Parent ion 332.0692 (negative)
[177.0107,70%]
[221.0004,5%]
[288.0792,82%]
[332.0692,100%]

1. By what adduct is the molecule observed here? [M-H]-
2. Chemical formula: C17H16ClNO4
3. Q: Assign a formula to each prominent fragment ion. 288.0792 C16H15ClNO2-, 177.0107 C10H6ClO-
4. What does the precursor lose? CO2 (carbon dioxide) to 288.0792
5. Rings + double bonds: 10
6. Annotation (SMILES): O=C(O)C1CCCN(C(=O)c2ccc(-c3ccccc3Cl)o2)C1
7. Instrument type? Orbitrap ID-X
8. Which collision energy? NCE 20
